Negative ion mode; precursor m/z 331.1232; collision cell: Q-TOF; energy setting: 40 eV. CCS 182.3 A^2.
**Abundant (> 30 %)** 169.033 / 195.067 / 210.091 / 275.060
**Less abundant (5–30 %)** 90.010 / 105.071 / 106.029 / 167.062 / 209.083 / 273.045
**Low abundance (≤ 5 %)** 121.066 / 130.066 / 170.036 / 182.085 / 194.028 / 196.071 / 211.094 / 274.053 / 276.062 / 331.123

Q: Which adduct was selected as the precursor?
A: [M-H]-
Q: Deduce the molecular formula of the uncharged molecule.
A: C16H20N4O2S
Q: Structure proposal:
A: CCc1ccc(S(=O)(=O)Nc2nn(C(C)(C)C)cc2C#N)cc1
